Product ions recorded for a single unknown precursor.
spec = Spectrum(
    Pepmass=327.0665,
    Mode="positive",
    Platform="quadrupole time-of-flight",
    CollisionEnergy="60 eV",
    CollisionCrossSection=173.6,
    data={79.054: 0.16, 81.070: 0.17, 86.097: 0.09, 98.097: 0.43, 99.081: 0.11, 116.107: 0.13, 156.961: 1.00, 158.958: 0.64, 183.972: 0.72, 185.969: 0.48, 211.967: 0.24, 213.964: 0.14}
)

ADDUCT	[M+H]+
FORMULA	C15H16Cl2N2O2
SMILES	CC1(C)OCCC1NC(=O)c1[nH]c2ccc(Cl)cc2c1Cl
